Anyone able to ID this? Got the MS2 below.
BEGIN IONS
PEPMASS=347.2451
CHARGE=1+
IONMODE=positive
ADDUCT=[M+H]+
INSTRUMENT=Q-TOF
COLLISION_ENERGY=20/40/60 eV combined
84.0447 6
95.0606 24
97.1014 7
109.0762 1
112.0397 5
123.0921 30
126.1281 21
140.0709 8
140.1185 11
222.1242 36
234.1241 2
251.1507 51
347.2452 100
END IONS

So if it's [M+H]+, the molecule itself is 347.2451 - 1.0073 = 346.2378 Da.
Mass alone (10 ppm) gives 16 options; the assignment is C19H30N4O2, error +2.7 ppm, RDBE 7.
Product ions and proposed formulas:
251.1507 C12H19N4O2+, loss of C7H12
222.1242 C11H16N3O2+, loss of C8H15N
140.1185 C7H14N3+, loss of C12H17NO2
140.0709 C7H10NO2+, loss of C12H21N3
126.1281 C8H16N+, loss of C11H15N3O2
123.0921 C7H11N2+, loss of C12H20N2O2
97.1014 C7H13+, loss of C12H18N4O2
95.0606 C5H7N2+, loss of C14H24N2O2
84.0447 C4H6NO+, loss of C15H25N3O
Cleaved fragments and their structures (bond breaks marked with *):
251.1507 *N1CC(C(=O)NCCCc2cn[nH]c2C)CC1=O
222.1242 *C(=O)CC(*)C(=O)NCCCc1cn[nH]c1C
140.1185 *NCCCc1cn[nH]c1C
126.1281 *CN(*)C1CCC(C)CC1
We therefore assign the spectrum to Cc1[nH]ncc1CCCNC(=O)C1CC(=O)N(C2CCC(C)CC2)C1, a compound of formula C19H30N4O2.
